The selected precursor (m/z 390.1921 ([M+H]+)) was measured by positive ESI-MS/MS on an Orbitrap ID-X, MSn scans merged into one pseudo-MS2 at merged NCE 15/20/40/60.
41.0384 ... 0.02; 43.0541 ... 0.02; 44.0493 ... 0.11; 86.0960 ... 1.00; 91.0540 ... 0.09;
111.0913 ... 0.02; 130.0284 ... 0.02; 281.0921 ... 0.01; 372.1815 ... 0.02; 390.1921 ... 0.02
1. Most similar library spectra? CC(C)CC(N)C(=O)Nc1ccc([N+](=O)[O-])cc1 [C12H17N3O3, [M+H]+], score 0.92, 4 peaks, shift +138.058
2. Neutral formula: C22H23N5O2
3. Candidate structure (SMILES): CC(C)CC(N)c1noc(-c2nn(Cc3ccccc3)c(=O)c3ccccc23)n1
